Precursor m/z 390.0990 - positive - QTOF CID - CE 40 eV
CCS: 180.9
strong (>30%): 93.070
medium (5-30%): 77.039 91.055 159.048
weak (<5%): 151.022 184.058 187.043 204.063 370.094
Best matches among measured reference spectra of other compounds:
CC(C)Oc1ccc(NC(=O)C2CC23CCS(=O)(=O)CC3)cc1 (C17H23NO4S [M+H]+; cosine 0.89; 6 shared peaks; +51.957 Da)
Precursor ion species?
[M+H]+
Determine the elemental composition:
C17H18F3NO4S
Structure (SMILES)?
C(F)(F)(F)c1ccc2c(c1)N(C(=O)C1CC13CCS(=O)(=O)CC3)CCO2
